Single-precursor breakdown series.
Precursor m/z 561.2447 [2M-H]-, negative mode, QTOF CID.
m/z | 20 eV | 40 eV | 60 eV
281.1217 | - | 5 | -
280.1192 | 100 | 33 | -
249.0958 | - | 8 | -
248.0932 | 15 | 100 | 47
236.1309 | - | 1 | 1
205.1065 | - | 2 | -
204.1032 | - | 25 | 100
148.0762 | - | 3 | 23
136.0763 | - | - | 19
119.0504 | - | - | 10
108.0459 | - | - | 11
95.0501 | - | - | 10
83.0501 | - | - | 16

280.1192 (C14H18NO5-) dominates at low energy and 204.1032 (C12H14NO2-) at high energy.
Identify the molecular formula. C14H19NO5. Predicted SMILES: CCc1ccc(C(COC)NC(=O)C2CC2C(=O)O)o1.
